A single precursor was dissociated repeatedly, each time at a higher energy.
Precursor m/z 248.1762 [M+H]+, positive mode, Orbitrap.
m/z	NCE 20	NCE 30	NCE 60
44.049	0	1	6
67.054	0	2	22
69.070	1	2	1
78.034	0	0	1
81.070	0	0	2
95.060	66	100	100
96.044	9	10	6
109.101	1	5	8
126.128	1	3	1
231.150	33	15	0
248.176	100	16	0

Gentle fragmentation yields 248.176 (C14H22N3O+) as the main ion, while stronger fragmentation makes 95.060 (C5H7N2+) the main ion.
{"formula": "C14H21N3O", "smiles": "CC(N)C1CCC(C(=O)Nc2ccncc2)CC1", "name": "trans-4-[(1R)-1-aminoethyl]-N-pyridin-4-ylcyclohexane-1-carboxamide"}
